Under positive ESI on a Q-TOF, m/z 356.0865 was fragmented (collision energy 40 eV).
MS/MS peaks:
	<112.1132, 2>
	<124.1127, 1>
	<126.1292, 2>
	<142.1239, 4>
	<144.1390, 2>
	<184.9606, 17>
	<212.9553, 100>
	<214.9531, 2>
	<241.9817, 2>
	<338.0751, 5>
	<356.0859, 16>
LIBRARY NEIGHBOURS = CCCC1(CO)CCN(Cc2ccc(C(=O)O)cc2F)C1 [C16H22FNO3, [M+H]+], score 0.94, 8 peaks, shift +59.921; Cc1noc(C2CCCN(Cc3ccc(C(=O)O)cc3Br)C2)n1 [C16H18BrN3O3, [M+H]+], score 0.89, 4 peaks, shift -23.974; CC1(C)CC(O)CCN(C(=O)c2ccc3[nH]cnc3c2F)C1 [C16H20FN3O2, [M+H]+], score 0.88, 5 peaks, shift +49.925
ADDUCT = [M+H]+
FORMULA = C16H22BrNO3
PRECURSOR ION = C16H23BrNO3+
FRAGMENTS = 338.0751 C16H21BrNO2+; 212.9553 C8H6BrO2+; 184.9606 C7H6BrO+; 142.1239 C8H16NO+
GROUPS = carboxylic acid, alcohol, tertiary amine, benzene ring, pyrrolidine, aryl bromide
SMILES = N1(Cc2ccc(C(=O)O)cc2Br)CCC(CO)(CCC)C1
